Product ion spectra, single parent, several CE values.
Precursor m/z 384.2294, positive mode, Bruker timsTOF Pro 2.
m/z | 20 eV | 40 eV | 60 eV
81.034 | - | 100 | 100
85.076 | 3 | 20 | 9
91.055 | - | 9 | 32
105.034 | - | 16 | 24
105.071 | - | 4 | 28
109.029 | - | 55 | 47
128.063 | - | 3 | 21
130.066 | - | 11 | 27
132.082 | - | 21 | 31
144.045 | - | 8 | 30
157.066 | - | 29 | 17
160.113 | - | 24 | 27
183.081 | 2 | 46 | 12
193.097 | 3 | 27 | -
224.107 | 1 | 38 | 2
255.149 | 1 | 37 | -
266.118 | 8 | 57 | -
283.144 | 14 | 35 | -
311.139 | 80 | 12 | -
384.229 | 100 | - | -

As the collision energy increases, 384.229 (C22H30N3O3+) gives way to 81.034 (C5H5O+) as the dominant ion.
adduct	[M+H]+
fragments	311.139 C18H19N2O3+; 283.144 C17H19N2O2+; 266.118 C17H16NO2+; 255.149 C16H19N2O+; 224.107 C15H14NO+; 193.097 C10H13N2O2+; 160.113 C11H14N+; 157.066 C11H9O+
formula	C22H29N3O3
smiles	CCN(CC)Cc1ccc(C(=O)N2CCCNC(=O)C2Cc2ccccc2)o1
name	3-benzyl-4-{5-[(diethylamino)methyl]furan-2-carbonyl}-1,4-diazepan-2-one
